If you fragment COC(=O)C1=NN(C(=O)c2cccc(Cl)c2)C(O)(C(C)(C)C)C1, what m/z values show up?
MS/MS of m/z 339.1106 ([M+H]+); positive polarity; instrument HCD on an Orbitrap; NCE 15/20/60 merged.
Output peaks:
41.0385 2 C3H5+
57.0696 100 C4H9+
129.0098 12
138.9942 48 C7H4ClO+
139.0056 11
223.0267 2 C10H8ClN2O2+
255.0527 37 C11H12ClN2O3+
279.0894 4 C14H16ClN2O2+
307.0844 8 C15H16ClN2O3+
321.1000 3 C16H18ClN2O3+
339.1105 14 C16H20ClN2O4+
